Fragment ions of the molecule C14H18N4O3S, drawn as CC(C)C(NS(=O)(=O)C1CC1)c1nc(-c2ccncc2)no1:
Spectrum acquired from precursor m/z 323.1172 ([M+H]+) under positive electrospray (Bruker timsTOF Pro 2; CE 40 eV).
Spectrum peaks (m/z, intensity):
* mz=105.046 | rel=100
* mz=121.040 | rel=28
* mz=148.051 | rel=16
* mz=175.062 | rel=77
* mz=188.083 | rel=4
* mz=217.110 | rel=3
* mz=323.118 | rel=8
CCS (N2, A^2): 183.1
